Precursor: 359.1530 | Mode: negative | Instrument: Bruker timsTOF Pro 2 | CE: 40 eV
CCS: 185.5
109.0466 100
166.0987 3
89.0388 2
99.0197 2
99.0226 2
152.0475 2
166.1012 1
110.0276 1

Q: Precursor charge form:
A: [M-H]-
Q: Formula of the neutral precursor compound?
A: C18H21FN4O3
Q: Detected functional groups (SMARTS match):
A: amide, benzene ring, piperidine, aryl fluoride
Q: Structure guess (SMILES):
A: Cc1noc(C2CCN(C(=O)CNC(=O)Cc3cccc(F)c3)CC2)n1
